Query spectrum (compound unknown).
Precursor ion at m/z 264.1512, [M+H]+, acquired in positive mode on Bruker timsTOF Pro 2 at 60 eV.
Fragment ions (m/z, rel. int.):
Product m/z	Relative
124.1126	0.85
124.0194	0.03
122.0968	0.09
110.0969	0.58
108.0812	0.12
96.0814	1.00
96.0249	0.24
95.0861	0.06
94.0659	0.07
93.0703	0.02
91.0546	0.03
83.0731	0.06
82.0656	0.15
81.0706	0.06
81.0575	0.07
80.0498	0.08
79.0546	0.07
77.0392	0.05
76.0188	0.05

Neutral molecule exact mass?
263.1434
Formula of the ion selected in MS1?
C14H19FN3O+
Propose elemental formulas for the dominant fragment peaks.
124.1126 C8H14N+; 110.0969 C7H12N+; 96.0814 C6H10N+
Note: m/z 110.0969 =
C7H12N+
What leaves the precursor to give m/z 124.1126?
C6H5FN2O
Q: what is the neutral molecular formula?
C14H18FN3O
Equivalents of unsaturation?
7
Functional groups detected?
amide, tertiary amine, pyridine, pyrrolidine, aryl fluoride
Structure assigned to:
5-fluoro-N-[(hexahydro-1H-pyrrolizin-7a-yl)methyl]pyridine-3-carboxamide
Suggested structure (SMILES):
O=C(NCC12CCCN1CCC2)c1cncc(F)c1
